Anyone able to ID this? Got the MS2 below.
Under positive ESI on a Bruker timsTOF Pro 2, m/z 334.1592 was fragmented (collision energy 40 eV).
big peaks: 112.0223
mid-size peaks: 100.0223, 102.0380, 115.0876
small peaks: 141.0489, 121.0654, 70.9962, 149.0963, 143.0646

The [M+H]+ assignment implies a neutral mass of 334.1592 - 1.0073 = 333.1519 Da.
We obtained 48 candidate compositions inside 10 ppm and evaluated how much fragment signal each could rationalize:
C14H24FN3O3S -1.0 ppm, 96%
C17H23N3O2S +2.5 ppm, 96%
C14H27N3O2S2 -7.6 ppm, 96%
Equal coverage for C17H23N3O2S and C14H27N3O2S2 in the MS/MS; the formula we report is C17H23N3O2S (+2.5 ppm, RDBE 8).
Explaining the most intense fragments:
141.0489 C6H9N2S+, loss of C11H15NO2
121.0654 C8H9O+, loss of C9H15N3OS
115.0876 C5H11N2O+, loss of C12H13NOS
112.0223 C5H6NS+, loss of C12H18N2O2
100.0223 C4H6NS+, loss of C13H18N2O2
Substructures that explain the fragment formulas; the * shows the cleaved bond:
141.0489 *N(C)Cc1cnc(C)s1
121.0654 *COc1ccc(C)cc1
112.0223 *Cc1cnc(C)s1
100.0223 *c1cnc(C)s1
Confirmed: Cc1ccc(OCC(C)NC(=O)N(C)Cc2cnc(C)s2)cc1 (C17H23N3O2S).
